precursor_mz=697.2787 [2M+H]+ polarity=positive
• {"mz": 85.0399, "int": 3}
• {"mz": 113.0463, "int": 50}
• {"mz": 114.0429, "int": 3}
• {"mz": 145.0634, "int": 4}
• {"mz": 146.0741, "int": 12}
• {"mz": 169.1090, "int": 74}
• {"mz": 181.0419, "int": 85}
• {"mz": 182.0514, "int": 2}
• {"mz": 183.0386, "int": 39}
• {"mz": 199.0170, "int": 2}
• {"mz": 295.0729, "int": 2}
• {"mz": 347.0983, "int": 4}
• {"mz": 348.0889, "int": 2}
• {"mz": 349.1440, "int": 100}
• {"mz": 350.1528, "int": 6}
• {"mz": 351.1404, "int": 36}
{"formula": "C17H21ClN4O2", "rdbe": "9", "name": "1-tert-butyl-N-(9-chloro-2,3,4,5-tetrahydro-1-benzoxepin-5-yl)-1H-1,2,3-triazole-4-carboxamide", "smiles": "CC(C)(C)n1cc(C(=O)NC2CCCOc3c(Cl)cccc32)nn1", "instrument": "Bruker timsTOF Pro 2", "collision_energy": "stepped 20/40/60 eV", "ccs": "254.0"}
